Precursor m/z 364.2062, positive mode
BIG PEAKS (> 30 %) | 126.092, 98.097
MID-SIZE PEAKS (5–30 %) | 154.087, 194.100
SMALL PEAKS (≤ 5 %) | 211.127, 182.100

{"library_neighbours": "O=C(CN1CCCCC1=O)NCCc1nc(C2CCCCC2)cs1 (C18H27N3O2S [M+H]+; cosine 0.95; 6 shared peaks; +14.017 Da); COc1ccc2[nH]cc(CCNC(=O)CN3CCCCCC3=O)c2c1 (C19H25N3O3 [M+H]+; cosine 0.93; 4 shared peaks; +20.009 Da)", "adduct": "[M+H]+", "neutral_mass": "363.1980", "candidate_formulas": "C17H23F2N7 (+1.7 ppm), C17H34NO3PS (-2.1 ppm), C19H29N3O2S (+2.4 ppm), C18H34ClNO2S (-2.6 ppm), C20H30NO3P (+7.1 ppm); 41 CHNOPSFCl formulas within 10 ppm", "formula": "C19H29N3O2S", "precursor_ion": "C19H30N3O2S+", "smiles": "O=C(CN1CCCCCC1=O)NCCc1nc(C2CCCCC2)cs1", "instrument": "Bruker timsTOF Pro 2", "collision_energy": "40 eV", "ccs": "186.2"}
